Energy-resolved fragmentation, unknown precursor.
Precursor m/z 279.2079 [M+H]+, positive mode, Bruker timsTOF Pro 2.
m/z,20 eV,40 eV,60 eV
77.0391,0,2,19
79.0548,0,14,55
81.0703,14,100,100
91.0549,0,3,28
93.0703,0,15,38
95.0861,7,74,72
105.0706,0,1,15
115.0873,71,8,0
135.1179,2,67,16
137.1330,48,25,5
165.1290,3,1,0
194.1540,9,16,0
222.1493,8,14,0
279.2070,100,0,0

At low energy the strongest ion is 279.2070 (C16H27N2O2+), but at high energy 81.0703 (C6H9+) outgrows it.
What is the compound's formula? C16H26N2O2. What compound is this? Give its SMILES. N1(CC)CN(C(=O)C2CCC3CCCCC3C2)CC1=O.
